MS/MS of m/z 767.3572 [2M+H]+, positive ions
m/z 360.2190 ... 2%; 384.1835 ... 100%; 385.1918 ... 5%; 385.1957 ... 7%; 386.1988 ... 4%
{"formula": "C20H22FN5O2", "fragments": "384.1835 C20H23FN5O2+", "instrument": "Bruker timsTOF Pro 2", "collision_energy": "20 eV", "ccs": "270.9"}
